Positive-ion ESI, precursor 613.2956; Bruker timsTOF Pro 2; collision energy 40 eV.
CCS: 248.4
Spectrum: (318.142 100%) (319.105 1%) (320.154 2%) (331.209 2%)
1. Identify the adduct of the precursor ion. [2M+Na]+
2. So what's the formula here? C14H21N3O4
